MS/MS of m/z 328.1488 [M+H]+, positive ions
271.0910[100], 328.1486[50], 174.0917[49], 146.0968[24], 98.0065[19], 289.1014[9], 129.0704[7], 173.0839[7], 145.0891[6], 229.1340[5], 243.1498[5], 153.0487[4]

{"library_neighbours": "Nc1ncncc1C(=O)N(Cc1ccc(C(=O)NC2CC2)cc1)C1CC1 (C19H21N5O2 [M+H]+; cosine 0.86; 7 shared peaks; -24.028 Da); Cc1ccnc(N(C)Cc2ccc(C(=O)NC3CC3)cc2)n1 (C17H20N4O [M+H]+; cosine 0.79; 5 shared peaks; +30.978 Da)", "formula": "C18H21N3OS", "precursor_ion": "C18H22N3OS+", "smiles": "O=C(NC1CC1)c1ccc(CN(Cc2cncs2)C2CC2)cc1", "instrument": "Bruker timsTOF Pro 2", "collision_energy": "20 eV", "ccs": "186.8"}
